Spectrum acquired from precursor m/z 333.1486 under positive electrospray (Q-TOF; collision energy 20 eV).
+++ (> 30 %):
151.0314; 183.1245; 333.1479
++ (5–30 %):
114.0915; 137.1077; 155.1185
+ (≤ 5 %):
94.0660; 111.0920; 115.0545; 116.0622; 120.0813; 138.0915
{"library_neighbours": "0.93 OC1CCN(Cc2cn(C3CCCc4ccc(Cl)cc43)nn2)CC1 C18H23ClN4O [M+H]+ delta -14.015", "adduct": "[M+H]+", "neutral_mass": "332.1404", "formula": "C17H21ClN4O", "precursor_ion": "C17H22ClN4O+", "fragments": "183.1245 C8H15N4O+; 151.0314 C9H8Cl+; 114.0915 C6H12NO+", "smiles": "OC1CCN(Cc2cn(C3CCc4cc(Cl)ccc43)nn2)CC1"}
